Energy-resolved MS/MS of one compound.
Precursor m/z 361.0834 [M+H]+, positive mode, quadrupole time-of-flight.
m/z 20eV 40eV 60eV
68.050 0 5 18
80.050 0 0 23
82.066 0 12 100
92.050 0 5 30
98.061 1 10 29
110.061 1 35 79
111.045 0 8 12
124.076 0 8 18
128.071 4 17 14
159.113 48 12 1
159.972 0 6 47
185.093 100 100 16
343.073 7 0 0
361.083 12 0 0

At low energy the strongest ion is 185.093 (C8H13N2O3+), but at high energy 82.066 (C5H8N+) outgrows it.
What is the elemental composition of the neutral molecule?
C14H18Cl2N4O3
Annotated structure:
CNC(=O)CC1CN(C(=O)NCc2c(Cl)cncc2Cl)CC1O
